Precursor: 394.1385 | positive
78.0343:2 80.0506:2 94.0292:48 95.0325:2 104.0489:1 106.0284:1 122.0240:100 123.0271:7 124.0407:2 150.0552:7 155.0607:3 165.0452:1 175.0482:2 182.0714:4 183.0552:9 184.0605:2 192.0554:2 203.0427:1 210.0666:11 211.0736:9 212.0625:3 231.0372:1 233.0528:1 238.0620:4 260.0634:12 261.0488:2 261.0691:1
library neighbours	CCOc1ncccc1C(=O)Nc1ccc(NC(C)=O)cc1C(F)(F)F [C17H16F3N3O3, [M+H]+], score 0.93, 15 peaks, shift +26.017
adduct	[M+H]+
formula	C19H18F3N3O3
smiles	CCOc1ncccc1C(=O)Nc1ccc(NC(=O)C2CC2)cc1C(F)(F)F
instrument	Bruker timsTOF Pro 2
collision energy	60 eV
ccs	190.3
